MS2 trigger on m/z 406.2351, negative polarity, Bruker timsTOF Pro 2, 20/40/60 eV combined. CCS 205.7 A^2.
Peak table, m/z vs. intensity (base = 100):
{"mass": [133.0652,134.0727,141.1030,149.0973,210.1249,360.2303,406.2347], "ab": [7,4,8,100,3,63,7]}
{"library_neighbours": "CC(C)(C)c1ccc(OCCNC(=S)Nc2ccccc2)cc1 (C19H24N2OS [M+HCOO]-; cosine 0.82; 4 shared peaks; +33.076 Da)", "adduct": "[M+HCOO]-", "formula": "C20H31N3O3", "precursor_ion": "C21H32N3O5-", "smiles": "CC(C)(C)c1cccc(OCCNC(=O)N2CCCC(NC(C)=O)C2)c1"}
